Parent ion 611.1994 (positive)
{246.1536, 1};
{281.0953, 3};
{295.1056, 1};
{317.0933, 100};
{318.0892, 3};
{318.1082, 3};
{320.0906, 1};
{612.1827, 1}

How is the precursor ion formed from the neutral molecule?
[2M+Na]+
What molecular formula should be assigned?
C14H18N2O3S
Main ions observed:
317.0933 C14H18N2NaO3S+, 281.0953 C13H17N2O3S+
Substructures:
ester; lactam; thiazole
Connectivity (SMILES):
O=C1CC(COC(=O)c2scnc2C2CCCC2)CN1
Name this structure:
(5-oxopyrrolidin-3-yl)methyl 4-cyclopentyl-1,3-thiazole-5-carboxylate
Instrument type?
Bruker timsTOF Pro 2
Which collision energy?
20/40/60 eV combined
Collision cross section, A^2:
236.8
